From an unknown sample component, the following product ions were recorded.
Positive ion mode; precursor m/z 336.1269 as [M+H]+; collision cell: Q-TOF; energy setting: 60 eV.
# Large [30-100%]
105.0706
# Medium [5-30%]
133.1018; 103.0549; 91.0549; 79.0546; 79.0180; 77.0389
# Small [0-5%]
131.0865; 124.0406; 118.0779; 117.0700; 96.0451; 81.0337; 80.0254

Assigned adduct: [M+H]+. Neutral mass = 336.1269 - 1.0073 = 335.1196 Da.
59 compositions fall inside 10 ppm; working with C17H21NO4S (+1.5 ppm; RDBE 8).
Which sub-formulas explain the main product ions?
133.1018 C10H13+, loss of C7H9NO4S
124.0406 C6H6NO2+, loss of C11H16O2S
105.0706 C8H9+, loss of C9H13NO4S
103.0549 C8H7+, loss of C9H15NO4S
96.0451 C5H6NO+, loss of C12H16O3S
91.0549 C7H7+, loss of C10H15NO4S; benzyl/tropylium
79.0546 C6H7+, loss of C11H15NO4S
79.0180 C5H3O+, loss of C12H19NO3S
77.0389 C6H5+, loss of C11H17NO4S; phenyl
Answer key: N-[1-(4-ethylphenyl)ethyl]-5-(methanesulfonylmethyl)furan-2-carboxamide (C17H21NO4S); SMILES CCc1ccc(C(C)NC(=O)c2ccc(CS(C)(=O)=O)o2)cc1
